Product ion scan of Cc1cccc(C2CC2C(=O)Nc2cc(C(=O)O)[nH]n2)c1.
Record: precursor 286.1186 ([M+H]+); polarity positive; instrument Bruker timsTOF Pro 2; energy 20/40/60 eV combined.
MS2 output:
- 286.119 = 13 <C15H16N3O3+>
- 268.109 = 100 <C15H14N3O2+>
- 250.098 = 9 <C15H12N3O+>
- 207.079 = 9
- 159.081 = 19 <C11H11O+>
- 144.057 = 25 <C8H6N3+>
- 141.070 = 23 <C11H9+>
- 131.086 = 33 <C10H11+>
- 116.062 = 16 <C9H8+>
- 115.055 = 23 <C9H7+>
- 110.035 = 15 <C4H4N3O+>
- 91.055 = 18 <C7H7+>
Collision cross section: 175.8
